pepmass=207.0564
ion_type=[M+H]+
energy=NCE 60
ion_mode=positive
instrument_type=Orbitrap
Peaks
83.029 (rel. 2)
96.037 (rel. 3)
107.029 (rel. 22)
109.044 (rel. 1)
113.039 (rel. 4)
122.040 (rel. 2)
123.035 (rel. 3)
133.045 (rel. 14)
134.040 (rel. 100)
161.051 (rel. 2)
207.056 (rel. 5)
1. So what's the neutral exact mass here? 206.0492
2. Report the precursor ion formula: C10H8FN2O2+
3. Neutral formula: C10H7FN2O2
4. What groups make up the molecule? carboxylic acid; benzene ring; pyrazole; aryl fluoride
5. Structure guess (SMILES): c1cc(F)ccc1-c1cc(C(=O)O)[nH]n1
